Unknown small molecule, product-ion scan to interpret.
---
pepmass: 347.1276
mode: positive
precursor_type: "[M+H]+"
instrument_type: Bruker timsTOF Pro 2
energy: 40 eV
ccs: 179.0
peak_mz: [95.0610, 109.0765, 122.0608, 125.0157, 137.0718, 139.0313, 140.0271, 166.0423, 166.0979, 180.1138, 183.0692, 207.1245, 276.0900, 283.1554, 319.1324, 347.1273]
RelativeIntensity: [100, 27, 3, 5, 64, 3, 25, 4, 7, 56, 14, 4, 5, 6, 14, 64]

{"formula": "C17H19ClN4O2", "smiles": "Cn1cncc1CCC(=O)N1CCNC(=O)C1c1ccccc1Cl"}
